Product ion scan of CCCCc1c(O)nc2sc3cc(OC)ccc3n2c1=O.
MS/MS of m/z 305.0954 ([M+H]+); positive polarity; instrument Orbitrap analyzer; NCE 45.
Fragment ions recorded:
strong (>30%): 125.0592 57.0695
medium (5-30%): 305.0957 83.0123
weak (<5%): 207.0221 68.9967 41.0384
